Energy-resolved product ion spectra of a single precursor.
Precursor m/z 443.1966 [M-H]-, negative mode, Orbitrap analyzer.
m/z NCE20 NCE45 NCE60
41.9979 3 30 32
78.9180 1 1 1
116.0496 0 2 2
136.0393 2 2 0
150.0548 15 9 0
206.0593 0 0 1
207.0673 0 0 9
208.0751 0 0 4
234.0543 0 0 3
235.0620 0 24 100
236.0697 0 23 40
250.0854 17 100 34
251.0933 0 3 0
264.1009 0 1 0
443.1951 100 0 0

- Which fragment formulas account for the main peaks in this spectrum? 250.0854 C16H12NO2-, 150.0548 C8H8NO2-, 41.9979 CNO-
- So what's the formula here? C27H28N2O4
- Suggested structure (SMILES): CCOc1ccc(C(CNC(=O)c2ccccc2OC)c2c[nH]c3ccccc23)cc1OC
